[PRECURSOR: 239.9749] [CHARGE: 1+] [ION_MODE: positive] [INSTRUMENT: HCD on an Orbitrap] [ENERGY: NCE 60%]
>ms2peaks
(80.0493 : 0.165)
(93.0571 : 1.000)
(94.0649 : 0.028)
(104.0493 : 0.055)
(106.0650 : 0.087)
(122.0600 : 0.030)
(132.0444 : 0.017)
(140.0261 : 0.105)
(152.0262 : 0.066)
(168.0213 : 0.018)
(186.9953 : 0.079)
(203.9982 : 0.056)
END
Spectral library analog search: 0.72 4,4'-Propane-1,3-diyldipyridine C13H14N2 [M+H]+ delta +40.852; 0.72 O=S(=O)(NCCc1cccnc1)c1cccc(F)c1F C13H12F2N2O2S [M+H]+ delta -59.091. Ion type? [M+H]+. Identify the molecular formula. C8H8Cl3NO. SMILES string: c1cc(CC(O)C(Cl)(Cl)Cl)ccn1. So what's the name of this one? PETCM.
